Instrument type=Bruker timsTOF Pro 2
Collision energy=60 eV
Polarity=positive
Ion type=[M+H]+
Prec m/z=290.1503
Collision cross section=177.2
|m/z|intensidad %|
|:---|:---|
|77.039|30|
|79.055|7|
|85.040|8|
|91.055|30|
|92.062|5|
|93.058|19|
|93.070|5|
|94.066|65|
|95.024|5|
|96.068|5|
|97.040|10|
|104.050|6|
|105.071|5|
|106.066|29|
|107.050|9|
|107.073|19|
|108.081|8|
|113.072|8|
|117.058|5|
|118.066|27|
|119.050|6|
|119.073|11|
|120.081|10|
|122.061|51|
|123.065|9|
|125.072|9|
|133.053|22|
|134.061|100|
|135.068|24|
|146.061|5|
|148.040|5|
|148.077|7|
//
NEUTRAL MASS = 289.1426
PRECURSOR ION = C15H20N3O3+
FRAGMENTS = 134.061 C8H8NO+, 122.061 C7H8NO+, 94.066 C6H8N+, 91.055 C7H7+, 77.039 C6H5+
DIAGNOSTIC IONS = 77.039 = phenyl
FORMULA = C15H19N3O3
RDBE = 8
GROUPS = amide, methoxy, benzene ring, pyrazole
SMILES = CCn1cc(OCC(=O)Nc2cc(C)ccc2OC)cn1
